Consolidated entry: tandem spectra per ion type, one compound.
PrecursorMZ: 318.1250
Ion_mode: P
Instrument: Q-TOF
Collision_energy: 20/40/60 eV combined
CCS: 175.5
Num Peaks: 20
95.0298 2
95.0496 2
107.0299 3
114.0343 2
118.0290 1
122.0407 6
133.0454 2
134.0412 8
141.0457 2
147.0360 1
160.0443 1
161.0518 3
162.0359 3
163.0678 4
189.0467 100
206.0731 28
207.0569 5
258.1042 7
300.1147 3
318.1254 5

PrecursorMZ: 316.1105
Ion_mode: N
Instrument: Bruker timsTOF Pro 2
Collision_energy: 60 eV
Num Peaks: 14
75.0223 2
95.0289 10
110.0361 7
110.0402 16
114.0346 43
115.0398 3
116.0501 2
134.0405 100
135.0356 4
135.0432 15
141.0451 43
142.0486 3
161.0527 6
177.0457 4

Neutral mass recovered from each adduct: 317.1177 from 318.1250 as [M+H]+, 317.1178 from 316.1105 as [M-H]-.
Q: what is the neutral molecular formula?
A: C16H16FN3O3
Q: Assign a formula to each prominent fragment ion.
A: from the [M-H]- precursor, 161.0527 C9H6FN2-, 141.0451 C9H5N2-, 110.0361 C4H4N3O-, 95.0289 C6H4F-
Q: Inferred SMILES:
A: O=C(O)CC(NC(=O)c1cnn(-c2ccccc2F)c1)C1CC1
